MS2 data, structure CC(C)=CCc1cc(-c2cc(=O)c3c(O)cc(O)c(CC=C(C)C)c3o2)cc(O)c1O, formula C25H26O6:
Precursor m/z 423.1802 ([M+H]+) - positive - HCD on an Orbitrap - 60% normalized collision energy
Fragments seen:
MAJOR (> 30 %): 311.0550 [C17H11O6+]. MODERATE (5–30 %): 79.0176 [C5H3O+],283.0603 [C16H11O5+],367.1170 [C21H19O6+]. MINOR (≤ 5 %): 241.0494 [C14H9O4+],287.0551 [C15H11O6+],312.0624 [C17H12O6+].
